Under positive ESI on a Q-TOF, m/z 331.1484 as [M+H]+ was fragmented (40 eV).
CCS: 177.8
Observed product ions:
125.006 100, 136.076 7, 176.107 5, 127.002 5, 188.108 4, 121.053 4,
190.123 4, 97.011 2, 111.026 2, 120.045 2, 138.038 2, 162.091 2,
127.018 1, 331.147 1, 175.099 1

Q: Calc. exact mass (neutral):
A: 330.1402
Q: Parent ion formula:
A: C18H23N2O2S+
Q: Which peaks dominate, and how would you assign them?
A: 188.108 C12H14NO+, 176.107 C11H14NO+, 136.076 C8H10NO+, 125.006 C6H5OS+, 121.053 C7H7NO+
Q: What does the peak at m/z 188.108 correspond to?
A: C12H14NO+
Q: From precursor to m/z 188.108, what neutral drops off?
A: C6H9NOS
Q: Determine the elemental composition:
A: C18H22N2O2S
Q: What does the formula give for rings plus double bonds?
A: 9
Q: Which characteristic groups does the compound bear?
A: amide, methoxy, aniline nitrogen, benzene ring, pyrrolidine, thiophene
Q: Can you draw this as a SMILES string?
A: c1(OC)ccccc1N1CCC(CNC(=O)c2ccc(C)s2)C1
